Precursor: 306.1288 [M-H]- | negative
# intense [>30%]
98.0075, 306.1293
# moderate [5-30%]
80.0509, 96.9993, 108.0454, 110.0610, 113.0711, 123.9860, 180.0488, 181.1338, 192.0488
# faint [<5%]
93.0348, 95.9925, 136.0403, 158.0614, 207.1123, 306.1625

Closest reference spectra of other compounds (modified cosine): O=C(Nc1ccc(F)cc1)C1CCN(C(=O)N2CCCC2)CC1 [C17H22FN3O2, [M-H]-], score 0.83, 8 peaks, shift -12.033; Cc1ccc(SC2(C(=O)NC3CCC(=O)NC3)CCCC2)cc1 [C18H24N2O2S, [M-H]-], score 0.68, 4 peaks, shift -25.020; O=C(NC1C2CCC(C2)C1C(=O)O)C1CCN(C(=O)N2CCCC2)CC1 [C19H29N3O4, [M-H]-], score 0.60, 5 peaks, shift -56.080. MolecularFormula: C15H21N3O2S. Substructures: amide; urea; piperidine; pyrrolidine; thiophene. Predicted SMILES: N1(C(=O)N2CCCC2)CCC(C(=O)Nc2ccsc2)CC1. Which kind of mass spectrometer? Bruker timsTOF Pro 2. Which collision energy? 40 eV. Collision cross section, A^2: 181.2.
